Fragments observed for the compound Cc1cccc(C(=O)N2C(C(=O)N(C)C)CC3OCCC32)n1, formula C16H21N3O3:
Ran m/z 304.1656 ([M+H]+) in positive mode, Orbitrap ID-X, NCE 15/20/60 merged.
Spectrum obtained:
65.038(4) [C5H5+]
92.049(12) [C6H6N+]
110.060(100) [C6H8NO+]
111.092(4) [C6H11N2+]
133.076(7) [C8H9N2+]
138.055(14) [C7H8NO2+]
231.113(79) [C13H15N2O2+]
259.108(7) [C14H15N2O3+]
304.164(6) [C16H22N3O3+]
